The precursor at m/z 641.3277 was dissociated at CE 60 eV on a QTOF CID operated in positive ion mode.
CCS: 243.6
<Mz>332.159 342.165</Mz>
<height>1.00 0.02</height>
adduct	[2M+Na]+
formula	C15H23N3O4
